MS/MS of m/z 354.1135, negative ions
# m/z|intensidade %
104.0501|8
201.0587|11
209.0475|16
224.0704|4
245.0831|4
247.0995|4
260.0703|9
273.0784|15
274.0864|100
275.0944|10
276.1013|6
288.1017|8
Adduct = [M-H]-
Candidate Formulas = C12H23Cl2F4N3 (+0.7 ppm), C8H18F5N7OS (-1.7 ppm), C7H21Cl2F2N9O (-1.8 ppm), C16H23ClN3O2P (-2.4 ppm), C20H18FNO4 (-3.4 ppm); 40 CHNOPSFCl formulas within 5 ppm
Formula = C20H18FNO4
Precursor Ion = C20H17FNO4-
Fragments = 275.0944 C18H13NO2-, 274.0864 C18H12NO2-, 273.0784 C18H11NO2-, 260.0703 C17H10NO2-, 209.0475 C13H7NO2-
Class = Benzene and substituted derivatives / Biphenyls and derivatives
Name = Vidofludimus
Smiles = COc1cccc(-c2ccc(NC(=O)C3=C(C(=O)O)CCC3)c(F)c2)c1
Instrument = Orbitrap ID-X
Collision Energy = 60% (normalized)
